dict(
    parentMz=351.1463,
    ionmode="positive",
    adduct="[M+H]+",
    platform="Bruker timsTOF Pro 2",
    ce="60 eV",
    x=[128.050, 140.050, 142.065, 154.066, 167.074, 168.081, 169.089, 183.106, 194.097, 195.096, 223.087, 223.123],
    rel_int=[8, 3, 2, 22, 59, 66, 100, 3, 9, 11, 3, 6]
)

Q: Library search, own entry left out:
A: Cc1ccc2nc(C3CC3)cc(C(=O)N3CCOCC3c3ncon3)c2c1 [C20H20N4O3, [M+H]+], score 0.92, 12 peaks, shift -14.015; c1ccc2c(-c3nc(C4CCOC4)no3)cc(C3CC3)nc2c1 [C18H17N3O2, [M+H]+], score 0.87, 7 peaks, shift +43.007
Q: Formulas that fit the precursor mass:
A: C12H23F4N2O3P (+2.2 ppm), C9H25ClFN6O3P (-2.3 ppm), C19H18N4O3 (+3.2 ppm), C17H20F2N4S (+3.9 ppm); 71 CHNOPSFCl formulas within 10 ppm
Q: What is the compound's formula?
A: C19H18N4O3
Q: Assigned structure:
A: O=C(c1cc(C2CC2)nc2ccccc12)N1CCOCC1c1ncon1
